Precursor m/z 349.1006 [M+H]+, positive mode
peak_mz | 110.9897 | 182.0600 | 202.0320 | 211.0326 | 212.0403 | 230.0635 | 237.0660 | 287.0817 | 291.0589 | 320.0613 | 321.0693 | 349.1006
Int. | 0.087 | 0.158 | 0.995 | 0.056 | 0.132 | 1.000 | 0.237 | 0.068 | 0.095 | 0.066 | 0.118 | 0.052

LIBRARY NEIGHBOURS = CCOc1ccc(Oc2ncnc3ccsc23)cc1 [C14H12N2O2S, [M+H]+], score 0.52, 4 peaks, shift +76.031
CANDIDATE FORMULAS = C20H16N2O2S (+0.2 ppm), C11H20Cl2F2N4O2 (+0.5 ppm), C9H19ClF2N6O2S (-3.9 ppm); 54 CHNOPSFCl formulas within 5 ppm
FORMULA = C20H16N2O2S
GROUPS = benzene ring; thiophene; pyrimidine
SMILES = c1ccc2nc(-c3cccs3)n(-c3ccc(OCC)cc3)c(=O)c2c1
INSTRUMENT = Orbitrap ID-X
COLLISION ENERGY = 60% (normalized)
